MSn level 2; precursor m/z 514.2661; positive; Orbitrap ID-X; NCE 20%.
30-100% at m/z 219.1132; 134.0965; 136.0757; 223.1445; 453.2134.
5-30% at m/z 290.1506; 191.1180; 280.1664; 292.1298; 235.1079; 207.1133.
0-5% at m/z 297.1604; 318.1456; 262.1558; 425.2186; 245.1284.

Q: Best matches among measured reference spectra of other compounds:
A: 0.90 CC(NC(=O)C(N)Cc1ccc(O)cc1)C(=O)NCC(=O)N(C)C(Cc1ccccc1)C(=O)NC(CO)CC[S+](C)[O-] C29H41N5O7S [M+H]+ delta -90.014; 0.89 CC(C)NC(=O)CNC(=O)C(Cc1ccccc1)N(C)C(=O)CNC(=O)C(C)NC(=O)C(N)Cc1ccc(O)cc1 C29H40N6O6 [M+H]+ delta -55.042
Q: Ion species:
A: [M+H]+
Q: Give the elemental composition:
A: C26H35N5O6
Q: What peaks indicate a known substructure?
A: 136.0757 = tyrosine immonium
Q: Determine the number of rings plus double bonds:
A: 12
Q: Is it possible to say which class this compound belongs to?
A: Amino acids, peptides, and analogues
Q: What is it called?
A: DAMGO
Q: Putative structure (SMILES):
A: CC(NC(=O)C(N)Cc1ccc(O)cc1)C(=O)NCC(=O)N(C)C(Cc1ccccc1)C(=O)NCCO
